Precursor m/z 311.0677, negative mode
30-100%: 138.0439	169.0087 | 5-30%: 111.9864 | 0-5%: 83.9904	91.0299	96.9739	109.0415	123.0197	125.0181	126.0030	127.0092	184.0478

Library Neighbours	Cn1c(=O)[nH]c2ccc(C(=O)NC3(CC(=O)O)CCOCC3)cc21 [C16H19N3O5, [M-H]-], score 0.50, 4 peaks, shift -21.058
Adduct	[M-H]-
Formula	C14H14F2N2O2S
Smiles	Cn1c(CSCc2ccc(F)c(F)c2)cc(=O)n(C)c1=O
Instrument	Bruker timsTOF Pro 2
Collision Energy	60 eV
Ccs	167.7
